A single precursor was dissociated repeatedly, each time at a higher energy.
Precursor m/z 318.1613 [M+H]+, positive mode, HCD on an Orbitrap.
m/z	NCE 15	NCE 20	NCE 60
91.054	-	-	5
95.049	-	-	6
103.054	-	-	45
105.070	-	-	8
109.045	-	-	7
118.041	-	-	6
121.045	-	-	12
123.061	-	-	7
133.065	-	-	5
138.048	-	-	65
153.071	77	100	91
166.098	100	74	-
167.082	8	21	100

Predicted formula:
C17H20FN3O2
Annotation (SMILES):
COc1ccc(C(C)NC(=O)c2cn3c(n2)CCCC3)cc1F
